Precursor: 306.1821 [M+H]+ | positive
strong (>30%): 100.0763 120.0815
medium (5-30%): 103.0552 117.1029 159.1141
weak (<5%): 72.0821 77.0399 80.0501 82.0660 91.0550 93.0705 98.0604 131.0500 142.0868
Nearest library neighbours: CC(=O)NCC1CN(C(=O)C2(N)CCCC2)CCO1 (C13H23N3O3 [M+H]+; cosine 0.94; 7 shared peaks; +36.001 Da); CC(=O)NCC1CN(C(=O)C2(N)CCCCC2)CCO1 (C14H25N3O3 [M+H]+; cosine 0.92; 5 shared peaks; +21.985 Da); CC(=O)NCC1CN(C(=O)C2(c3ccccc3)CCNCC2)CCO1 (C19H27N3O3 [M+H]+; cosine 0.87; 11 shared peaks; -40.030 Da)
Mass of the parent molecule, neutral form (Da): 305.1739
Which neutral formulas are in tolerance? C16H23N3O3 (+2.9 ppm), C14H20FN7 (-5.2 ppm), C13H24F5NO (-9.8 ppm); 16 CHNOPSFCl formulas within 10 ppm
Composition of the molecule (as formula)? C16H23N3O3
Formula, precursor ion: C16H24N3O3+
Key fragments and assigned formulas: 159.1141 C7H15N2O2+; 120.0815 C8H10N+; 117.1029 C5H13N2O+; 103.0552 C8H7+; 100.0763 C5H10NO+
Determine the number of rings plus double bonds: 7
Top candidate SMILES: CC(=O)NCC1CN(C(=O)C(N)Cc2ccccc2)CCO1
Instrument: Bruker timsTOF Pro 2
Collision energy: 40 eV
